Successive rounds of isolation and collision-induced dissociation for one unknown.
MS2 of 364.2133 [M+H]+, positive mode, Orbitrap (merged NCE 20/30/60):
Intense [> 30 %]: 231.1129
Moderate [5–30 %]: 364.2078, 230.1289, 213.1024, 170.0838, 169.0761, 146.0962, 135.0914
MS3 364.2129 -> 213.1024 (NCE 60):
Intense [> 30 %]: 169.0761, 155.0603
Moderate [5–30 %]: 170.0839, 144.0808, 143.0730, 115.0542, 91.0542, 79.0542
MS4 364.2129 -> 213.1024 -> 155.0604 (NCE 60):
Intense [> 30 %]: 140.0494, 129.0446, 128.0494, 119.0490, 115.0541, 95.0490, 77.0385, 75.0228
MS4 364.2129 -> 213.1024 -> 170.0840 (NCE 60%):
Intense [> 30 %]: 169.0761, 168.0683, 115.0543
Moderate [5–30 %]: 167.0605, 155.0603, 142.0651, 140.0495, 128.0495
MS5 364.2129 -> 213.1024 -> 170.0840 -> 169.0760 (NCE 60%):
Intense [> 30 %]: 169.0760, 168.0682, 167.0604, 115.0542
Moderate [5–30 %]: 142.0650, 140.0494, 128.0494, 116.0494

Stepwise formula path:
C21H26N5O+ -(C8H13N3)-> C13H13N2O+ -(C3H6O)-> C10H7N2+
C21H26N5O+ -(C8H13N3)-> C13H13N2O+ -(C2H3O)-> C11H10N2+ -(H)-> C11H9N2+
- State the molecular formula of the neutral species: C21H25N5O
- Predicted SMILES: Cc1cc(C)cc(-n2nc(C(=O)N3CCCCC3c3cn[nH]c3)cc2C)c1
- Identify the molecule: 1-[1-(3,5-dimethylphenyl)-5-methyl-1H-pyrazole-3-carbonyl]-2-(1H-pyrazol-4-yl)piperidine
